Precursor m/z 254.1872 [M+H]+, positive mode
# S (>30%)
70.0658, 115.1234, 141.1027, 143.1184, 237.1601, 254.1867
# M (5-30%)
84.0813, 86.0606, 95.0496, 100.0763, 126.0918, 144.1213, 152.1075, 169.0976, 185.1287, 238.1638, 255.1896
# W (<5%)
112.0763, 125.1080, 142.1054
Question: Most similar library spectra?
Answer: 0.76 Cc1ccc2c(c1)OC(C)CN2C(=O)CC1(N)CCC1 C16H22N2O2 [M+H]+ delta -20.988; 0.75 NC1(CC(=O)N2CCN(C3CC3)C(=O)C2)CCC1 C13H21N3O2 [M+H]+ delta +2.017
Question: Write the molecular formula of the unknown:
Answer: C13H23N3O2
Question: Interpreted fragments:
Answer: 237.1601 C13H21N2O2+, 143.1184 C7H15N2O+, 141.1027 C7H13N2O+, 126.0918 C7H12NO+, 115.1234 C6H15N2+, 100.0763 C5H10NO+, 86.0606 C4H8NO+, 70.0658 C4H8N+
Question: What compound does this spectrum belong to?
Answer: 4-[2-(1-aminocyclobutyl)acetyl]-1,3,3-trimethylpiperazin-2-one
Question: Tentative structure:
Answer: CN1CCN(C(=O)CC2(N)CCC2)C(C)(C)C1=O
Question: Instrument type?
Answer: Bruker timsTOF Pro 2
Question: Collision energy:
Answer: 20/40/60 eV combined
Question: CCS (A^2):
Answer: 164.1
